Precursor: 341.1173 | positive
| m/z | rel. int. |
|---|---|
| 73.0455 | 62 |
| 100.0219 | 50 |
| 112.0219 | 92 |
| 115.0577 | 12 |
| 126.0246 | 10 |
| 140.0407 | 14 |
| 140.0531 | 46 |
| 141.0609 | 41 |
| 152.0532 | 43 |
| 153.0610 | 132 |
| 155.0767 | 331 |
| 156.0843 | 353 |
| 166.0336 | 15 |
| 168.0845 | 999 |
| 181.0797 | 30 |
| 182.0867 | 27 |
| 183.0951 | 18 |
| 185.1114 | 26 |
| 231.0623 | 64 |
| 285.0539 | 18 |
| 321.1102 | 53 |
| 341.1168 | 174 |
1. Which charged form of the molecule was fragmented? [M+H]+
2. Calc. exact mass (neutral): 340.1091
3. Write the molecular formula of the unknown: C13H22F2N2O2S2
4. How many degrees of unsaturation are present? 3
5. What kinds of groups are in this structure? sulfonamide, thiazole
6. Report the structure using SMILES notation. CC(F)(F)CCS(=O)(=O)NCCc1nc(C(C)(C)C)cs1
7. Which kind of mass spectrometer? Bruker timsTOF Pro 2
8. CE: 40 eV
